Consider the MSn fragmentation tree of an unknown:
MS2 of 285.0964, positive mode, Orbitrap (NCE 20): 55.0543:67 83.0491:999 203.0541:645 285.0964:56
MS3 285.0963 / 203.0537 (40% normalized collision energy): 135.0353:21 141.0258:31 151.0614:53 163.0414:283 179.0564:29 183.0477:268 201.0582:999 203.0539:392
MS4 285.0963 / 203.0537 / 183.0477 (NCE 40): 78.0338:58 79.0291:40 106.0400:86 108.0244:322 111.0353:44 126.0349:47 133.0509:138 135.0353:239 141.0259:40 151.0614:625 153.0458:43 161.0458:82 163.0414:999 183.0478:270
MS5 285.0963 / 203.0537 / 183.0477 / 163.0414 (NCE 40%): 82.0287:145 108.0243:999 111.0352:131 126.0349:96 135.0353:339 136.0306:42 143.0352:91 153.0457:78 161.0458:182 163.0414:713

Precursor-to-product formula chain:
C12H12F3N4O+, minus C5H6O gives C7H6F3N4+, minus FH gives C7H5F2N4+, minus FH gives C7H4FN4+
Adduct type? [M+H]+. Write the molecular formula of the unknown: C12H11F3N4O. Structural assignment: CC1CC1C(=O)Nc1n[nH]c2nc(C(F)(F)F)ccc12.
